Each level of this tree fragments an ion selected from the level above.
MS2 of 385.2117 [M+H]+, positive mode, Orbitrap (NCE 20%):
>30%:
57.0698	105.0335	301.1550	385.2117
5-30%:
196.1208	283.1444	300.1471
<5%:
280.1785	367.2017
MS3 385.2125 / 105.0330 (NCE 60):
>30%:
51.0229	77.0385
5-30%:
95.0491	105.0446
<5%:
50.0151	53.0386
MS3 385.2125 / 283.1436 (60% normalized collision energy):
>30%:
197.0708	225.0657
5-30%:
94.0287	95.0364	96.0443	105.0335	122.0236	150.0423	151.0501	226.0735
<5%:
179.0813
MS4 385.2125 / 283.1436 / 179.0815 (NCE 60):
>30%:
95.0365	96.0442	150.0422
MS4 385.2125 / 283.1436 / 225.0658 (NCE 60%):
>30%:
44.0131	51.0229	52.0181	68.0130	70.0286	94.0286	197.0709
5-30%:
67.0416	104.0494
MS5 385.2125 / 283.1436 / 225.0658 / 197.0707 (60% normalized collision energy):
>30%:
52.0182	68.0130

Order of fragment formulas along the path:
C22H29N2O4+, minus C15H24N2O3 gives C7H5O+
C22H29N2O4+, minus C5H10O2 gives C17H19N2O2+, minus C4H10 gives C13H9N2O2+, minus CO gives C12H9N2O+
Q: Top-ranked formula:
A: C22H28N2O4
Q: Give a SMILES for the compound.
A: CCOc1cc(NC(=O)C(C)(C)C)c(OCC)cc1NC(=O)c1ccccc1
